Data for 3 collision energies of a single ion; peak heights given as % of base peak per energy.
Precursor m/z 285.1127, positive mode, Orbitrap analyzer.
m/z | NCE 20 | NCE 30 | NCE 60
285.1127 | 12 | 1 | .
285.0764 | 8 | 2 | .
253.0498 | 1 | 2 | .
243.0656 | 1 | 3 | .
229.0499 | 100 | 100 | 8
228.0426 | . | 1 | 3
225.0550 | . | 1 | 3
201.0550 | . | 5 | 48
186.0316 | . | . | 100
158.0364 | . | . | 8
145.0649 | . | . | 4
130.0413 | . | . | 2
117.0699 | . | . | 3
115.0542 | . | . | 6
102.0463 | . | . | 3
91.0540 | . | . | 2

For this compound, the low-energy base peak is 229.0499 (C13H9O4+) and the high-energy base peak is 186.0316 (C11H6O3+).
1. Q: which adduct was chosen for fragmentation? [M+H]+
2. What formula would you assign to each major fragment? 229.0499 C13H9O4+, 201.0550 C12H9O3+, 186.0316 C11H6O3+
3. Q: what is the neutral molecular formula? C17H16O4
4. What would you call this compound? Swietenocoumarin B
5. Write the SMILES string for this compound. COc1c2ccoc2c(CC=C(C)C)c2oc(=O)ccc12
6. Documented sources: Dorstenia gigas, Chloroxylon faho
